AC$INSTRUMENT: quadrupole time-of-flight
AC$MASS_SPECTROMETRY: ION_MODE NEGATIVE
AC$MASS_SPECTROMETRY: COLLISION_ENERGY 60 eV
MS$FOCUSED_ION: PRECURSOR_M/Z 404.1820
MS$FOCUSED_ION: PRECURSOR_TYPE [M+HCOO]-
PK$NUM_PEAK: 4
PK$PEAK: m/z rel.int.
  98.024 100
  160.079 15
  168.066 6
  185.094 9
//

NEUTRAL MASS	359.1845
CANDIDATE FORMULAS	C20H26FN3S (+1.8 ppm), C19H25N3O4 (-2.0 ppm), C13H31Cl2N5O2 (-4.7 ppm), C16H26FN3O5 (-5.2 ppm), C18H30ClNO4 (-7.1 ppm); 50 CHNOPSFCl formulas within 10 ppm
FORMULA	C19H25N3O4
SMILES	O=C(C1CC(=O)N(CCOC)C1)N1CC(C(N)=O)C(c2ccccc2)C1
